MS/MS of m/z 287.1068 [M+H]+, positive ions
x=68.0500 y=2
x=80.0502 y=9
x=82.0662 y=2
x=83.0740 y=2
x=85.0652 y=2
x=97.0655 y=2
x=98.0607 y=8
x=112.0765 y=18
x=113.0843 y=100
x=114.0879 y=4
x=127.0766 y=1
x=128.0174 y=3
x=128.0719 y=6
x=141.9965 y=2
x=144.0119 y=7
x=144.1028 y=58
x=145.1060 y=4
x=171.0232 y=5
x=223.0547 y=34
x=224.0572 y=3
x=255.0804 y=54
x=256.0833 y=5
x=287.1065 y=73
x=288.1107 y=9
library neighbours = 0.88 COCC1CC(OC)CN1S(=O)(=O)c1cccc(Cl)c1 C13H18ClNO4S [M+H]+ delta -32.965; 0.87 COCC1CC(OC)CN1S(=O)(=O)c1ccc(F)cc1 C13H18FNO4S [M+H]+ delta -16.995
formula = C12H18N2O4S
precursor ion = C12H19N2O4S+
rdbe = 5
smiles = C1C(OC)CC(COC)N1S(=O)(=O)c1cccnc1
instrument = Bruker timsTOF Pro 2
collision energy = 20 eV
ccs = 162.1
